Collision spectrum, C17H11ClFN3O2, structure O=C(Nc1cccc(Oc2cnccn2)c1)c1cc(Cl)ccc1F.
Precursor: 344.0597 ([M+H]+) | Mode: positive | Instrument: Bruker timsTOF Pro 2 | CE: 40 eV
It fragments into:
abundant:
156.986 [C7H3ClFO+]
less abundant:
171.056,116.050,326.050 [C17H10ClFN3O+],298.055 [C16H10ClFN3+],143.061,128.991 [C6H3ClF+]
low abundance:
316.065 [C16H12ClFN3O+],161.072,248.028 [C13H8ClFNO+],344.059 [C17H12ClFN3O2+]
CCS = 175.3
